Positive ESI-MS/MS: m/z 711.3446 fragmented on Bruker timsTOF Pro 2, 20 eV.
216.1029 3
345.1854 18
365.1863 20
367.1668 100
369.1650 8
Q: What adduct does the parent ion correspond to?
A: [2M+Na]+
Q: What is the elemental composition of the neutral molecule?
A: C16H28N2O4S
Q: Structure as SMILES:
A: S(=O)(=O)(C1CCN(C(=O)CC2CCCO2)CC1)N1CCCCC1
